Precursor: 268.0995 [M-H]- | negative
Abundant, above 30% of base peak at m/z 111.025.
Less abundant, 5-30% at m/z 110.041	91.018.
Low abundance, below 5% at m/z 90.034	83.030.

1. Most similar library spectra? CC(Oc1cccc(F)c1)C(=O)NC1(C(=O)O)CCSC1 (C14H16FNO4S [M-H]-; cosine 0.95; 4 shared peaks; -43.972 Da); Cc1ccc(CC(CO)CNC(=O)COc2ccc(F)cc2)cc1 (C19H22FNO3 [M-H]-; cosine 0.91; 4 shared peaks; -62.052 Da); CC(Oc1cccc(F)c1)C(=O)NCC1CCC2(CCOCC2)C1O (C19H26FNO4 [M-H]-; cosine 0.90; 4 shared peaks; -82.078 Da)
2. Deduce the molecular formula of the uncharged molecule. C13H16FNO4
3. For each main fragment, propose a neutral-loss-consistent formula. 111.025 C6H4FO-, 91.018 C6H3O-
4. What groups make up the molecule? carboxylic acid; amide; benzene ring; aryl fluoride
5. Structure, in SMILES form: CC(Oc1ccc(F)cc1)C(=O)NCCCC(=O)O
6. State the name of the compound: 4-[2-(4-fluorophenoxy)propanamido]butanoic acid
7. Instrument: Bruker timsTOF Pro 2
8. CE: 60 eV
9. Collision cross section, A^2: 161.4
